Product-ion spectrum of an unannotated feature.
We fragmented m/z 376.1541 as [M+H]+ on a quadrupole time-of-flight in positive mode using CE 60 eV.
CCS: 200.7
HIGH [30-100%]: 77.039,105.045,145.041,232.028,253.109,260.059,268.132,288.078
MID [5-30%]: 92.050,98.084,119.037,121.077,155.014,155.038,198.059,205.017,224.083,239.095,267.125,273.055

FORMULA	C18H22ClN5O2
SMILES	CCNC(=O)CN1CCN(c2cnn(-c3ccccc3)c(=O)c2Cl)CC1
